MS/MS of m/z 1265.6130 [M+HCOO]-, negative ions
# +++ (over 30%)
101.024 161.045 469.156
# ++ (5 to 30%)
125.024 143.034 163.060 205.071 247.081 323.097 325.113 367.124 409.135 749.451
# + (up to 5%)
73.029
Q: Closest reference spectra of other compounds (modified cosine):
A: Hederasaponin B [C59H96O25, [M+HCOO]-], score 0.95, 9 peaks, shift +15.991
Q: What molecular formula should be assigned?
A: C59H96O26
Q: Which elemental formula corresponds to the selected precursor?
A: C60H97O28-
Q: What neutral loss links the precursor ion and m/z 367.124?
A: C46H74O17
Q: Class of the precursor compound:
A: Prenol lipids
Q: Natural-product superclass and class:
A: Terpenoids > Triterpenoids
Q: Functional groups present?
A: ester, alcohol, glycoside
Q: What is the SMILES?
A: C1(O)C(O)COC(OC2CCC3(C)C(CCC4(C)C3CC=C3C5CC(C)(C)CCC5(C(=O)OC5OC(COC6OC(CO)C(OC7OC(C)C(O)C(O)C7O)C(O)C6O)C(O)C(O)C5O)CCC34C)C2(C)C)C1OC1OC(CO)C(O)C(O)C1O
Q: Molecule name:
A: Ciwujianoside A1
Q: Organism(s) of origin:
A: Eleutherococcus senticosus, Anemone flaccida, Caulophyllum thalictroides
Q: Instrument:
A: Orbitrap ID-X
Q: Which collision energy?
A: 20% (normalized)
